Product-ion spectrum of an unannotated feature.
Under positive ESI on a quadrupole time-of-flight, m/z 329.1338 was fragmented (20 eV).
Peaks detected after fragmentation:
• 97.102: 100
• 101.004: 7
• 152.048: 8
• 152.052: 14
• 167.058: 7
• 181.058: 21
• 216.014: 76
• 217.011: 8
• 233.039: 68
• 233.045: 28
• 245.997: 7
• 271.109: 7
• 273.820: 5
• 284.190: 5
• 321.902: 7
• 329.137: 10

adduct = [M+H]+
formula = C15H21FN2O3S
smiles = C1CCCC1(C)CNS(=O)(=O)c1ccc(F)c(NC(C)=O)c1
